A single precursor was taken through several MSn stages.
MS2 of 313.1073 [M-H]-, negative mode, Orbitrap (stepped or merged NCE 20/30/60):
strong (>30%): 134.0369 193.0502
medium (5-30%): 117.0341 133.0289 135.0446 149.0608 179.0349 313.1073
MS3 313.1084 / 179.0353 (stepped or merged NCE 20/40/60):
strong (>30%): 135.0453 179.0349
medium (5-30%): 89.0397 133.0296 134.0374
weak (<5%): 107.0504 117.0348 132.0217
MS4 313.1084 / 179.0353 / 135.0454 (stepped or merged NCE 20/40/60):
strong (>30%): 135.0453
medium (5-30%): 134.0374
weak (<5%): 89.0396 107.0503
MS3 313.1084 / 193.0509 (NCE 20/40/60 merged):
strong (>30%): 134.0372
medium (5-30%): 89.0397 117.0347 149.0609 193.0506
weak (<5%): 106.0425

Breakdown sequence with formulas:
C18H17O5-, minus C9H10O gives C9H7O4-, minus CO2 gives C8H7O2-
C18H17O5-, minus C8H8O gives C10H9O4-
Give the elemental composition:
C18H18O5
Class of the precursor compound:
Cinnamic acids and derivatives
Predicted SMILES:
COc1cc(C=CC(=O)OCCc2ccc(O)cc2)ccc1O
Record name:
p-Hydroxyphenethyl trans-ferulate
